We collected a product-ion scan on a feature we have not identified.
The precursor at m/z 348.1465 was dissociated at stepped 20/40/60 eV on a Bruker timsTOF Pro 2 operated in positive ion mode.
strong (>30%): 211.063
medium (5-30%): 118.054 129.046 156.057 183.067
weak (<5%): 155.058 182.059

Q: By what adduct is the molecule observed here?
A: [M+H]+
Q: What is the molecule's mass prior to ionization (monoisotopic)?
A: 347.1382
Q: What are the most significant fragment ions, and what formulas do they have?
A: 211.063 C11H7N4O+, 183.067 C10H7N4+, 156.057 C9H6N3+
Q: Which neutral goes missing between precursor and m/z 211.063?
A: C8H11NO
Q: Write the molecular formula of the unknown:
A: C19H17N5O2
Q: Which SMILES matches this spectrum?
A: COc1ccc(C)cc1NC(=O)c1ccc(-n2ncc(C#N)c2N)cc1
